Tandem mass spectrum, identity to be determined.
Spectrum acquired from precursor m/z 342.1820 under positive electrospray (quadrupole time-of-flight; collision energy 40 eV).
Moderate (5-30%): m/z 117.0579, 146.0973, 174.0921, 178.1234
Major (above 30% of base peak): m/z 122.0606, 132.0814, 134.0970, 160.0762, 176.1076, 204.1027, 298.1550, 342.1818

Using [M+H]+, the arithmetic 342.1820 - 1.0073 gives 341.1747 Da for M.
Note: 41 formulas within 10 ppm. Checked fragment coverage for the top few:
C19H23N3O3 +2.3 ppm, 100%
C14H24ClN7O +4.8 ppm, 100%
C13H24N7O2P +5.3 ppm, 100%
Fragment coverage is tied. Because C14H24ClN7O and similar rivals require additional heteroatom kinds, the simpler C19H23N3O3 is chosen (+2.3 ppm; RDBE 10).
Peak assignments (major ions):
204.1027 C12H14NO2+, loss of C7H10N2O
176.1076 C11H14NO+, loss of C8H10N2O2
134.0970 C9H12N+, loss of C10H12N2O3
132.0814 C9H10N+, loss of C10H14N2O3
122.0606 C7H8NO+, loss of C12H16N2O2
Interpreted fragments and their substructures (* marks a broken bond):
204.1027 *C(=O)c1ccc(C)c(N2CCOCC2)c1
176.1076 *c1ccc(C)c(N2CCOCC2)c1
122.0606 *Cc1ccnc(OC)c1
So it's COc1cc(CNC(=O)c2ccc(C)c(N3CCOCC3)c2)ccn1, which fits C19H23N3O3.
